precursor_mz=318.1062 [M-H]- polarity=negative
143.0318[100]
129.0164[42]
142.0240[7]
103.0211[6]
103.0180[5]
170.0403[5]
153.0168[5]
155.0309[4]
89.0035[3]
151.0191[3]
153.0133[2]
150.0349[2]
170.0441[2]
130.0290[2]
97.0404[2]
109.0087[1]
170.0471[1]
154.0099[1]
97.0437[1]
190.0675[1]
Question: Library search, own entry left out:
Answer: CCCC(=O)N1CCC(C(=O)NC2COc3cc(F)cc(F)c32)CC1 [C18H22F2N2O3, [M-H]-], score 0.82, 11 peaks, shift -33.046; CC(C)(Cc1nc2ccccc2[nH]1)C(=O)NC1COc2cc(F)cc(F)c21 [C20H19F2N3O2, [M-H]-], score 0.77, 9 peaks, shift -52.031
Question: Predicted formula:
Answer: C16H15F2N3O2
Question: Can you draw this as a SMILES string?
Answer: C#CCCC1(CCC(=O)NC2COc3cc(F)cc(F)c32)N=N1
Question: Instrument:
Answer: Bruker timsTOF Pro 2
Question: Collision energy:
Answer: 40 eV
Question: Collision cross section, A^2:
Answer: 168.2
